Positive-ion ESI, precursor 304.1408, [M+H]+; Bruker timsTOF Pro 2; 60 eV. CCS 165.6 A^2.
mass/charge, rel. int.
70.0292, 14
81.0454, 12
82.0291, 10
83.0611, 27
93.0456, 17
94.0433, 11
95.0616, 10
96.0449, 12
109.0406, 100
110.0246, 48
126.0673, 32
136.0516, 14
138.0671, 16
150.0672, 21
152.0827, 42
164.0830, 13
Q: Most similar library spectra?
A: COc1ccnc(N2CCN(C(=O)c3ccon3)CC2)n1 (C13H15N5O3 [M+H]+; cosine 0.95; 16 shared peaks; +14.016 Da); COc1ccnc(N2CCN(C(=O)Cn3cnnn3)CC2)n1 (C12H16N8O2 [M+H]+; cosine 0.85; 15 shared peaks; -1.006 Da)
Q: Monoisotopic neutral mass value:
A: 303.1331
Q: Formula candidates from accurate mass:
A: C14H17N5O3 (+1.3 ppm), C10H21F3N3O2P (+3.9 ppm), C9H18ClN9O (+4.1 ppm), C7H22FN7OS2 (+7.9 ppm); 29 CHNOPSFCl formulas within 10 ppm
Q: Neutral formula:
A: C14H17N5O3
Q: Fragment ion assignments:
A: 152.0827 C7H10N3O+, 110.0246 C5H4NO2+, 109.0406 C5H5N2O+
Q: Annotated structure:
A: C(=O)(c1cc(C)on1)N1CCN(c2nccc(OC)n2)CC1
